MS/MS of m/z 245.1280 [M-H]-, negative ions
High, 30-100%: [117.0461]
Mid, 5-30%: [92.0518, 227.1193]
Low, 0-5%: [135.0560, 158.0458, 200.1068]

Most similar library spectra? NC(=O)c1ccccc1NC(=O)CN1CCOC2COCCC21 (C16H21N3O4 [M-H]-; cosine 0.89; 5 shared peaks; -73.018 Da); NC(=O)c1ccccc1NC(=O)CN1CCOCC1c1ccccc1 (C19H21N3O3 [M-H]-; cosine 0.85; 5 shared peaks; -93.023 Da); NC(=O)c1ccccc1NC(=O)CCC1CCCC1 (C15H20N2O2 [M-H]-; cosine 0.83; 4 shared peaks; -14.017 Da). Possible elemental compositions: C7H15FN8O (0.0 ppm), C9H19ClN6 (-2.8 ppm), C12H17F3N2 (+3.6 ppm), C14H18N2O2 (-6.3 ppm), C7H18N8S (-9.1 ppm); 7 CHNOPSFCl formulas within 10 ppm. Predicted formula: C14H18N2O2. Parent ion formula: C14H17N2O2-. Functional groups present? amide; benzene ring. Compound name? 2-(2-cyclopentylacetamido)benzamide. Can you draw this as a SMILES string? NC(=O)c1ccccc1NC(=O)CC1CCCC1. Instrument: Bruker timsTOF Pro 2. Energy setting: 40 eV. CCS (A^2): 160.6.
